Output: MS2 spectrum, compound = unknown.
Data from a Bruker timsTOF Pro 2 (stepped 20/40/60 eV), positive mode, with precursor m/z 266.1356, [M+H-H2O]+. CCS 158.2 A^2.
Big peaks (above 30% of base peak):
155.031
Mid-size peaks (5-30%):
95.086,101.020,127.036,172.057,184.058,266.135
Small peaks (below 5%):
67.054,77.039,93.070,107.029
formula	C15H19F2NO2
smiles	Cc1cc(C(=O)NCC2CCCC(O)C2)c(F)cc1F
